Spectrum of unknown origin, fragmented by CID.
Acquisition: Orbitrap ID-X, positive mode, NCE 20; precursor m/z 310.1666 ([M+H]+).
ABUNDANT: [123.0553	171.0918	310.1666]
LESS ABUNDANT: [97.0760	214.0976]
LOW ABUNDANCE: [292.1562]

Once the [M+H]+ adduct is accounted for, M = 310.1666 - 1.0073 = 309.1593 Da.
5 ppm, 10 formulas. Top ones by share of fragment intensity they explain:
C9H21ClFN9 +0.2 ppm, 99%
C17H19N5O +1.2 ppm, 100%
C14H20FN5O2 -2.5 ppm, 89%
m/z 292.1562 cannot arise from C9H21ClFN9, but from C17H19N5O it is readily C17H18N5+.
Fragments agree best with C17H19N5O, which has 11 rings plus double bonds and a +1.2 ppm error.
Product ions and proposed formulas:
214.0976 C12H12N3O+, loss of C5H8N2
171.0918 C11H11N2+, loss of C6H9N3O
123.0553 C6H7N2O+, loss of C11H13N3
97.0760 C5H9N2+, loss of C12H11N3O
Structural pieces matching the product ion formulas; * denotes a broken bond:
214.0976 *C(=O)NCCc1ccn(-c2ccccc2)n1
171.0918 *CCc1ccn(-c2ccccc2)n1
123.0553 *C(=O)c1cc(C)nn1C
97.0760 *c1cc(C)nn1C
The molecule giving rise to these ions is Cc1cc(C(=O)NCCc2ccn(-c3ccccc3)n2)n(C)n1 (C17H19N5O).
